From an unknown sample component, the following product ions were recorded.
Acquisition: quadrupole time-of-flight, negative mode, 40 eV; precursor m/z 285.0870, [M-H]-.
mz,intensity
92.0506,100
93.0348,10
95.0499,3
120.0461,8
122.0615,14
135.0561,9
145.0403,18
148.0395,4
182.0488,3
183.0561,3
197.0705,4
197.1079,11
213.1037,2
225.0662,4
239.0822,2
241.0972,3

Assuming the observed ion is [M-H]-, M is 285.0870 + 1.0073 = 286.0943 Da.
Formula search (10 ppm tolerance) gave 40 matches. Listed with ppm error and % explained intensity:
C9H15N6O3P -0.2 ppm, 94%
C8H11FN8O3 +1.6 ppm, 94%
C15H14N2O4 -3.8 ppm, 100%
C11H10N8O2 +5.6 ppm, 93%
C12H15FN2O5 -7.8 ppm, 95%
C15H14N2O4 explains the most fragment signal, so it is taken as the formula (-3.8 ppm, 10 rings plus double bonds).
Annotated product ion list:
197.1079 C13H13N2-, loss of C2O4
145.0403 C8H5N2O-, loss of C7H8O3
122.0615 C7H8NO-, loss of C8H5NO3
93.0348 C6H5O-, loss of C9H8N2O3
92.0506 C6H6N-, loss of C9H7NO4
Verdict: Cc1ccncc1C(=O)N1CCc2occc2C1C(=O)O (formula C15H14N2O4).
